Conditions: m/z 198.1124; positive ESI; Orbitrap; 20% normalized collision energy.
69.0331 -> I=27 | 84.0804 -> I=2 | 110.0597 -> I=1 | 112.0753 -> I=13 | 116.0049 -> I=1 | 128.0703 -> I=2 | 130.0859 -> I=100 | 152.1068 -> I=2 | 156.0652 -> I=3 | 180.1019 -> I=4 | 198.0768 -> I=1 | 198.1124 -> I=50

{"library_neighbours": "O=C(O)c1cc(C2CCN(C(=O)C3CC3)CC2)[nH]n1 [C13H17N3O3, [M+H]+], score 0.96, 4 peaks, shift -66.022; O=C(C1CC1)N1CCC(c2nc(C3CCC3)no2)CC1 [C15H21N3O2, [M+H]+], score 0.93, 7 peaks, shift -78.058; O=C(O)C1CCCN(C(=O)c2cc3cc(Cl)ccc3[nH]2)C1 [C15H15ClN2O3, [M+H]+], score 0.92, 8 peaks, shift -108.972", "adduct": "[M+H]+", "candidate_formulas": "C10H15NO3 (-0.4 ppm), C8H17F2NS (+0.7 ppm), C5H16ClN5O (+4.0 ppm)", "formula": "C10H15NO3", "smiles": "C1CC(C(=O)O)CCN1C(=O)C1CC1"}
